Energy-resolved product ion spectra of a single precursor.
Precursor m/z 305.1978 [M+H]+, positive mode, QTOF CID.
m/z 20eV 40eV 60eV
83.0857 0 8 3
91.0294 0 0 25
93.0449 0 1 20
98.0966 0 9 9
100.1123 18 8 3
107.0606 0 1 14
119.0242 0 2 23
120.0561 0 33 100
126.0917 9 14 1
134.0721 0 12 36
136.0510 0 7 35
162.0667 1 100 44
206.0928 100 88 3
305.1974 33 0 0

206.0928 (C10H12N3O2+) dominates at low energy and 120.0561 (C6H6N3+) at high energy.
{"fragments": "206.0928 C10H12N3O2+; 162.0667 C8H8N3O+; 136.0510 C6H6N3O+; 134.0721 C7H8N3+; 126.0917 C7H12NO+; 120.0561 C6H6N3+; 119.0242 C6H3N2O+; 107.0606 C6H7N2+", "formula": "C16H24N4O2", "smiles": "O=C(Nc1cccnc1N1CCOCC1)N1CCCCCC1"}
